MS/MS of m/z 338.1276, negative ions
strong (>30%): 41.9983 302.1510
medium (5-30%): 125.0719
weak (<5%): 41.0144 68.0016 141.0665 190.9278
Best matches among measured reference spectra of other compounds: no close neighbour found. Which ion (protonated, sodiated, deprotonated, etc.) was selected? [M+Cl]-. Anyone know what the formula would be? C16H21N3O3. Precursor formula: C16H21ClN3O3-. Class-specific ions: 41.9983 = cyanate. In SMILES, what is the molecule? CCCCC(=O)Nc1nonc1-c1ccc(OCC)c(C)c1. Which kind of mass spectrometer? Orbitrap ID-X, MSn scans merged into one pseudo-MS2. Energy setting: NCE 15/20/40/60 merged.
